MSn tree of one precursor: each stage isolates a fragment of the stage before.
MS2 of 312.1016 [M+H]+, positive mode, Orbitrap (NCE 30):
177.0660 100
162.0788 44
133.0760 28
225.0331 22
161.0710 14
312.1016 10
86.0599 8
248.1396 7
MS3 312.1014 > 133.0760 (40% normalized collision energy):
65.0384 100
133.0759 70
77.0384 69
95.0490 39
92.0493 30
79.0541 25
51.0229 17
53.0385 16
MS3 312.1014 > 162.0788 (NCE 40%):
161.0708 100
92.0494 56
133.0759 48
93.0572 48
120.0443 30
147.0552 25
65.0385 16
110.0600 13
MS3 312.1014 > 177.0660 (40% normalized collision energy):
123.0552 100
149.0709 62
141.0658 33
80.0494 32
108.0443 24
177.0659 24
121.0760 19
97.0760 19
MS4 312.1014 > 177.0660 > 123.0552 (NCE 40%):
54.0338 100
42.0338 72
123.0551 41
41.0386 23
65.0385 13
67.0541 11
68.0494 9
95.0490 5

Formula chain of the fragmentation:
C13H18N3O4S+ -(C5H9NO4S)-> C8H9N2+
C13H18N3O4S+ -(C4H8NO3S)-> C9H10N2O+
{"formula": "C13H17N3O4S", "smiles": "Cc1[nH]nc(-c2ccc(S(=O)(=O)N3CCOCC3)o2)c1C", "name": "4-{[5-(3,4-DIMETHYL-1H-PYRAZOL-5-YL)FURAN-2-YL]SULFONYL}MORPHOLINE"}
